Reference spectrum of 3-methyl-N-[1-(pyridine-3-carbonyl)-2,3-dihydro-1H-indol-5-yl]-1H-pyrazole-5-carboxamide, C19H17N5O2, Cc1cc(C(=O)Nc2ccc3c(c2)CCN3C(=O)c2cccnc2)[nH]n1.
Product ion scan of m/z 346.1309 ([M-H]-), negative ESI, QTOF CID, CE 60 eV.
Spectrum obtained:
strong (>30%): 81.046 131.060 155.062 157.041
medium (5-30%): 78.034 185.034 239.095
weak (<5%): 145.041 159.057 170.058 186.065 221.082 262.098
CCS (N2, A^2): 193.3
